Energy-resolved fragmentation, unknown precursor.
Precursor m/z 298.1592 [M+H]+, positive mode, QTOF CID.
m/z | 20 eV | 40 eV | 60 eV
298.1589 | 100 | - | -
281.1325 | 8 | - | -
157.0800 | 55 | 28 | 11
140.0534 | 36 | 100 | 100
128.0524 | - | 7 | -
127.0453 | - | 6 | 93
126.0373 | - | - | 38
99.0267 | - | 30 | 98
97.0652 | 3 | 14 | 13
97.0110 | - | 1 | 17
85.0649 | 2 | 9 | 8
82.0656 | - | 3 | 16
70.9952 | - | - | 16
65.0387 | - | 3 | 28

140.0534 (C7H10NS+) becomes the base peak at high energy, while 298.1589 (C14H24N3O2S+) holds that role at low energy.
1. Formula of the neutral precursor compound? C14H23N3O2S
2. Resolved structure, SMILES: C1COCCC1(CN)C(=O)NCCc1sc(C)nc1C
